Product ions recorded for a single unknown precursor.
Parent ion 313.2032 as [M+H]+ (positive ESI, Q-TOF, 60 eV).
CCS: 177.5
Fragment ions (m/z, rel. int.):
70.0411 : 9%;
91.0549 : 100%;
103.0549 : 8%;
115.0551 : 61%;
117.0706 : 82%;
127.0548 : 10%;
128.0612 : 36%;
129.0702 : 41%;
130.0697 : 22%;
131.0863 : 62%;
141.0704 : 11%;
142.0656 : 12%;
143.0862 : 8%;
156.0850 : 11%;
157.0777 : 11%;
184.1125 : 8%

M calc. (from [M+H]+): 313.2032 - 1.0073 = 312.1959 Da
Exam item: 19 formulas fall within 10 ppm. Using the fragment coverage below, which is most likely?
C15H25FN4O2 -0.7 ppm, 63%
C18H24N4O +2.9 ppm, 86%
C8H25FN10S -2.9 ppm, 60%
C8H22F2N10O +4.2 ppm, 62%
C11H21FN10 +7.9 ppm, 84%
Equal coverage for C18H24N4O and C11H21FN10 in the MS/MS; the formula we report is C18H24N4O (+2.9 ppm, RDBE 9).
Explaining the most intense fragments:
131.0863 C10H11+, loss of C8H14N4O
129.0702 C10H9+, loss of C8H16N4O
117.0706 C9H9+, loss of C9H16N4O
115.0551 C9H7+, loss of C9H18N4O
91.0549 C7H7+, loss of C11H18N4O; benzyl/tropylium
Fragment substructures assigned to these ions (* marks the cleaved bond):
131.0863 *CC(C)(C)c1ccccc1*
129.0702 *CC(C)(C)c1ccccc1*
117.0706 *c1ccccc1C(*)(C)C
115.0551 *c1ccccc1C(*)(C)C
Verdict: CCn1nncc1C(=O)NCC1CCC(C)(C)c2ccccc21 (formula C18H24N4O).
